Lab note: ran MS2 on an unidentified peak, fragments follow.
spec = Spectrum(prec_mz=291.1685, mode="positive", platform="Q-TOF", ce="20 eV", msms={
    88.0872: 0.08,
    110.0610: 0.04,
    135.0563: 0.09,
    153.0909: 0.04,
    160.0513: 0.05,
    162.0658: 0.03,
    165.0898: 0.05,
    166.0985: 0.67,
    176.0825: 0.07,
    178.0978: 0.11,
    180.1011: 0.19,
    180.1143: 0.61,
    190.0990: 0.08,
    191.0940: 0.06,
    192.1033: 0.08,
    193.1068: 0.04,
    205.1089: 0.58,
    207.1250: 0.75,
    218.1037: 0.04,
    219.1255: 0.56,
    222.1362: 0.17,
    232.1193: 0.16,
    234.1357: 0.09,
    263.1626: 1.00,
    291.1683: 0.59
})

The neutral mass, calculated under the [M+H]+ assumption, is 291.1685 - 1.0073 = 290.1612 Da.
15 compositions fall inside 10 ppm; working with C12H18N8O (+3.0 ppm; RDBE 8).
Interpretation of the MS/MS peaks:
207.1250 C10H15N4O+, loss of C2H4N4
205.1089 C10H13N4O+, loss of C2H6N4
180.1143 C9H14N3O+, loss of C3H5N5
178.0978 C9H12N3O+, loss of C3H7N5
166.0985 C8H12N3O+, loss of C4H7N5
Structural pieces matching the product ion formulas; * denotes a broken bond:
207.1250 *N1CCC(c2cc(O)nc(N(C)C)n2)C1
205.1089 *N1CCC(c2cc(O)nc(N(C)C)n2)C1
Pretty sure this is CN(C)c1nc(O)cc(C2CCN(c3nnnn3C)C2)n1 - formula checks out as C12H18N8O.
